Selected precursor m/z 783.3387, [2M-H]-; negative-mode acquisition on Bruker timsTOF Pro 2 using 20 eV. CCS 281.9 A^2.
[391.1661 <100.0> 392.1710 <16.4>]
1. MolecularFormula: C23H24N2O4
2. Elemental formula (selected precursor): C46H47N4O8-
3. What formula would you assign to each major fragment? 391.1661 C23H23N2O4-
